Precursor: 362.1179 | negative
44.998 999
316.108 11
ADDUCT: [M+HCOO]-
NEUTRAL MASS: 317.1198
CANDIDATE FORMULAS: C16H19N3O2S (-0.3 ppm), C15H21ClFNO3 (+0.9 ppm), C10H22Cl2FN5O (+3.6 ppm); 24 CHNOPSFCl formulas within 5 ppm
FORMULA: C16H19N3O2S
SMILES: Cc1nc(COc2cccc(C(=O)NC3CCNC3)c2)cs1
INSTRUMENT: Orbitrap ID-X
COLLISION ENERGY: 20% (normalized)
